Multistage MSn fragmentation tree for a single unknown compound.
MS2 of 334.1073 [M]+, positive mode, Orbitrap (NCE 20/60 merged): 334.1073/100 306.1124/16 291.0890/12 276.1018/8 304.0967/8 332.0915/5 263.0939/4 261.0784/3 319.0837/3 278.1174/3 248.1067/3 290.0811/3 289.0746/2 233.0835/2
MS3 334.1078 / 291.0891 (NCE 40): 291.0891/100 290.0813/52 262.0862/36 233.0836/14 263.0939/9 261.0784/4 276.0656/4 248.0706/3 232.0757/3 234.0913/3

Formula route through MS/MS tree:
C20H16NO4+, minus C2H3O gives C18H13NO3+
{"formula": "C20H16NO4+", "smiles": "Cc1c2[n+](cc3c4c(ccc13)OCO4)CCc1cc3c(cc1-2)OCO3", "name": "Corysamine", "reported_from": "Stylophorum lasiocarpum, Stylophorum diphyllum, Corydalis solida, Corydalis nobilis"}
